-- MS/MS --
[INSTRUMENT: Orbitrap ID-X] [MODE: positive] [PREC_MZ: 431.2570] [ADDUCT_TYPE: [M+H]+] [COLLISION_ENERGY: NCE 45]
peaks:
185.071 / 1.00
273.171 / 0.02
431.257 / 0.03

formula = C25H30N6O
fragments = 185.071 C11H9N2O+
groups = amide; benzene ring; pyrrolidine; pyrazole
smiles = Cc1c(C(=O)N2CC3CN(c4ccc(C(C)(C)C)nn4)CC3C2)cnn1-c1ccccc1
